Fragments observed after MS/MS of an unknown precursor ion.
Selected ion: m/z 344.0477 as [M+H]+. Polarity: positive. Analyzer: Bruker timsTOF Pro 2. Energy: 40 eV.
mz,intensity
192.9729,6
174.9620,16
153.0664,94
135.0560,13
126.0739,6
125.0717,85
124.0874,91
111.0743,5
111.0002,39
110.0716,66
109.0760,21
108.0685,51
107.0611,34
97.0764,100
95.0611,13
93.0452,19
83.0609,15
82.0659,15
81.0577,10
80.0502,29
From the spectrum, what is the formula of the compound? C13H14ClN3O4S. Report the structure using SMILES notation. O=C(O)C(NS(=O)(=O)c1ccccc1Cl)c1cnn(C)c1C.
